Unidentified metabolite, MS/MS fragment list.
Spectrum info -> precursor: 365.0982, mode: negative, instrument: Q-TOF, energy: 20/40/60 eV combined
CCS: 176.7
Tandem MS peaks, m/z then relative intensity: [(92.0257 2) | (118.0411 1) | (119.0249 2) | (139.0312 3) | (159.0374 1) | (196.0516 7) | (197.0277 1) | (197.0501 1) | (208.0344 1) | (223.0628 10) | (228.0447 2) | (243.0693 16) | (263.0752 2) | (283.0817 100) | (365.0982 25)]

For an [M-H]- ion, the uncharged species has mass 365.0982 + 1.0073 = 366.1055 Da.
Taking C15H13F3N6O2 from the 131 candidates at 10 ppm (+0.7 ppm error, RDBE 11).
Main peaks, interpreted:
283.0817 C12H10F3N4O-, loss of C3H2N2O
243.0693 C12H8FN4O-, loss of C3H4F2N2O
196.0516 C11H6N3O-, loss of C4H6F3N3O
Fragmentation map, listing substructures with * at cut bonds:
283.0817 *N1CCC(c2nc(-c3ccccn3)no2)(C(F)(F)F)C1
The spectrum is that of 2-(5-{1-[(1,2,5-oxadiazol-3-yl)methyl]-3-(trifluoromethyl)pyrrolidin-3-yl}-1,2,4-oxadiazol-3-yl)pyridine, C15H13F3N6O2, SMILES FC(F)(F)C1(c2nc(-c3ccccn3)no2)CCN(Cc2cnon2)C1.
